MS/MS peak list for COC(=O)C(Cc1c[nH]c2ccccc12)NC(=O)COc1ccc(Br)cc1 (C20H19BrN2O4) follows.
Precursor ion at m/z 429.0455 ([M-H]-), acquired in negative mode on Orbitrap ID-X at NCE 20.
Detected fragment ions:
78.9188 2 (Br-); 170.9437 100 (C6H4BrO-); 211.9700 31 (C8H7BrNO-); 223.9700 4 (C9H7BrNO-); 239.9648 3 (C9H7BrNO2-);
241.9804 8 (C9H9BrNO2-); 267.9596 55 (C10H7BrNO3-); 299.9856 21 (C11H11BrNO4-)
